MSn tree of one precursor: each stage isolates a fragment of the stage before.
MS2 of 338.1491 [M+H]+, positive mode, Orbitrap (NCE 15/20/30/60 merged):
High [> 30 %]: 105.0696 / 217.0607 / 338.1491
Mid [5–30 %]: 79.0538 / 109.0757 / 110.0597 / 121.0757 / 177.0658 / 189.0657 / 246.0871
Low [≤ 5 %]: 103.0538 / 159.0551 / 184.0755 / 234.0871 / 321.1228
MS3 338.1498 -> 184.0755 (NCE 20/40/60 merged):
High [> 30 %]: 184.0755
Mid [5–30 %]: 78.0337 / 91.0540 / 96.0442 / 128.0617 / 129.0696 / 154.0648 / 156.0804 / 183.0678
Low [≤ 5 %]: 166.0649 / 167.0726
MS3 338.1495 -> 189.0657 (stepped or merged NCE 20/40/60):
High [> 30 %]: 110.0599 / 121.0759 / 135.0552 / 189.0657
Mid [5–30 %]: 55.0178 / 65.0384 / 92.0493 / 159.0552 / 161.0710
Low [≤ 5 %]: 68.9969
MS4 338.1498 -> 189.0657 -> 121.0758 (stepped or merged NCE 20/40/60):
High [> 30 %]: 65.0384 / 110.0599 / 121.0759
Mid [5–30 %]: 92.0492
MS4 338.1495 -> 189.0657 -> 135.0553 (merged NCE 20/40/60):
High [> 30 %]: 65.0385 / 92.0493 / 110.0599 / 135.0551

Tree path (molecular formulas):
C19H20N3O3+ -(C9H11NO)-> C10H9N2O2+ -(C3H2O)-> C7H7N2O+
Question: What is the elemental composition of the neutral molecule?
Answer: C19H19N3O3
Question: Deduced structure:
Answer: Cc1ccc(CNC(=O)COc2cc(=O)n3cccc(C)c3n2)cc1
